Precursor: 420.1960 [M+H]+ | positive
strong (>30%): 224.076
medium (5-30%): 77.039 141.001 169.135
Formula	C21H29N3O4S
Diagnostic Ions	77.039 = phenyl
Groups	amide, lactam, sulfonamide, benzene ring, piperidine
Smiles	C1CCN(S(=O)(=O)c2ccccc2)C(C(=O)N2CCC3(CCN(C)C3=O)CC2)C1
Name	8-[1-(benzenesulfonyl)piperidine-2-carbonyl]-2-methyl-2,8-diazaspiro[4.5]decan-1-one
Instrument	Bruker timsTOF Pro 2
Collision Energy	40 eV
Ccs	197.1
